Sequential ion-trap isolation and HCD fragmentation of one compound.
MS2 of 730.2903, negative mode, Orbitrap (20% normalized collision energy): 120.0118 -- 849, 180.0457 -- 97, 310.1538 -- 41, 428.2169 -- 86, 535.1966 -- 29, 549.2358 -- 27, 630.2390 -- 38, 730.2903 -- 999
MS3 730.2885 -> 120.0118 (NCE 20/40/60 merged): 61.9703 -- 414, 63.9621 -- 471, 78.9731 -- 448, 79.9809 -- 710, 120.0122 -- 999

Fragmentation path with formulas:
C35H45FN5O9S- -(C32H39FN4O7)-> C3H6NO2S-
1. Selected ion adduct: [M-H]-
2. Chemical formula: C35H46FN5O9S
3. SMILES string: CC(C)(C)OC(=O)NC1CCCCCC=CC2CC2(C(=O)NS(=O)(=O)C2CC2)NC(=O)C2CC(OC(=O)N3Cc4cccc(F)c4C3)CN2C1=O
4. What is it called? Danoprevir
